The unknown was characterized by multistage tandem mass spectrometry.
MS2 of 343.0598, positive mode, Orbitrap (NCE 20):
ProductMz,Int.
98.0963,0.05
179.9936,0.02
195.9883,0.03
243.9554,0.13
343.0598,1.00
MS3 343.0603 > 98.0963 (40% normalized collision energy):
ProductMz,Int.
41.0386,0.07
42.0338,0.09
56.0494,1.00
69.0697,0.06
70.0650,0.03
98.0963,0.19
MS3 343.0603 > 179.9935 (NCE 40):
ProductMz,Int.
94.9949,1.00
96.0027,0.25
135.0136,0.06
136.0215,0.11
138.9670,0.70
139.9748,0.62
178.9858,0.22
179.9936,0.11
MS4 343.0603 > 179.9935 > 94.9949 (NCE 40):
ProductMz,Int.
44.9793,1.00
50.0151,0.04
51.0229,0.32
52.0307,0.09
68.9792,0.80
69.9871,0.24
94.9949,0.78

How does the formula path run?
C14H19N2O2S3+ -(C8H7NO2S3)-> C6H12N+
C14H19N2O2S3+ -(C6H13NO2S)-> C8H6NS2+
Which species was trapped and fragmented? [M+H]+. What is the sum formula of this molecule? C14H18N2O2S3. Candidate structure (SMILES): Cc1nc(-c2ccc(S(=O)(=O)N3CCC(C)CC3)s2)cs1.
